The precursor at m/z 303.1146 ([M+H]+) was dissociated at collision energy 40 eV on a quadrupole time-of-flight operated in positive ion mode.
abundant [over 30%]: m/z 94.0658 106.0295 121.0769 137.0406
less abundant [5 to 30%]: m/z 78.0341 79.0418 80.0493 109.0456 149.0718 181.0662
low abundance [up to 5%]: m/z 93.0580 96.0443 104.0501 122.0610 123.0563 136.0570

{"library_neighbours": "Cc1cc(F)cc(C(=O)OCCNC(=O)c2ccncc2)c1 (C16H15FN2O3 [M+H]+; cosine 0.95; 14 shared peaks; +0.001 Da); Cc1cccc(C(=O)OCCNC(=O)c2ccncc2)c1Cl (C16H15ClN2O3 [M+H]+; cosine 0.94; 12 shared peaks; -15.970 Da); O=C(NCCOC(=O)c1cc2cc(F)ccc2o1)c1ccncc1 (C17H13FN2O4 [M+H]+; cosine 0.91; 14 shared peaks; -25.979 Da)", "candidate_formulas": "C13H16F2N2O4 (-1.6 ppm), C16H15FN2O3 (+2.2 ppm), C9H23N2O5PS (+2.6 ppm), C11H21F3N2S2 (-8.3 ppm); 50 CHNOPSFCl formulas within 10 ppm", "formula": "C16H15FN2O3", "groups": "ester; amide; benzene ring; pyridine; aryl fluoride", "smiles": "Cc1cccc(C(=O)OCCNC(=O)c2ccncc2)c1F"}
